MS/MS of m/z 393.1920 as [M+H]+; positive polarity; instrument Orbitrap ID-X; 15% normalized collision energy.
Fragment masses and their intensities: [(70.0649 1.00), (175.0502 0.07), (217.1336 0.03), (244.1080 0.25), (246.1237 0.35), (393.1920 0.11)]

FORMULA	C22H24N4O3
SMILES	COc1cccc(-c2noc(C3CCCN3C(=O)Nc3cc(C)cc(C)c3)n2)c1
